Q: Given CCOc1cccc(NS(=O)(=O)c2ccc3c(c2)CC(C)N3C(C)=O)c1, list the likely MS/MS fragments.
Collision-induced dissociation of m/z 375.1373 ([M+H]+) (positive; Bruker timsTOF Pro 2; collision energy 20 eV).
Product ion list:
375.1384 100 C19H23N2O4S+
347.1077 10 C17H19N2O4S+
311.1758 12
238.0538 26 C11H12NO3S+
176.1074 15 C11H14NO+
175.1001 28 C11H13NO+
174.0922 14 C11H12NO+
133.0897 10 C9H11N+
CCS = 194.2
